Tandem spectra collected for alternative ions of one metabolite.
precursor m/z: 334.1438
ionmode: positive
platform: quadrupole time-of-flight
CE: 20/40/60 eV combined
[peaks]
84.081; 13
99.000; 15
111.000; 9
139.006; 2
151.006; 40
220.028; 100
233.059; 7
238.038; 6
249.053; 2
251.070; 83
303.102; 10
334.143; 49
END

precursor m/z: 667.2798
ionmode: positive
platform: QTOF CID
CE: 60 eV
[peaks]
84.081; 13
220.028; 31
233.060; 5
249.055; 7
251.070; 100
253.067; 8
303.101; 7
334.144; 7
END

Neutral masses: 333.1365 from 334.1438 as [M+H]+; 333.1363 from 667.2798 as [2M+H]+.
Give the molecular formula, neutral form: C16H20ClN5O
Formula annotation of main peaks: from the [M+H]+ precursor, 303.102 C15H16ClN4O+, 251.070 C11H12ClN4O+, 220.028 C10H7ClN3O+, 111.000 C6H4Cl+, 84.081 C5H10N+
What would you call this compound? 1-[1-(4-chlorophenyl)-5-methyl-1H-1,2,4-triazole-3-carbonyl]-N-methylpiperidin-4-amine
Translate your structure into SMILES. CNC1CCN(C(=O)c2nc(C)n(-c3ccc(Cl)cc3)n2)CC1
